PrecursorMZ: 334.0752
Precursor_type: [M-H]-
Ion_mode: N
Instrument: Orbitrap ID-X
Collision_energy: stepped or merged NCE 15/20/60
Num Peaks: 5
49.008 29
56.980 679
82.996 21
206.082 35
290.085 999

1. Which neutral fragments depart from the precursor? CO2 (carbon dioxide) to 290.085
2. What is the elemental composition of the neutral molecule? C16H17NO5S
3. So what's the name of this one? 5-{[(2,4-dimethoxyphenyl)methyl](methyl)carbamoyl}thiophene-2-carboxylic acid
4. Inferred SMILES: COc1ccc(CN(C)C(=O)c2ccc(C(=O)O)s2)c(OC)c1
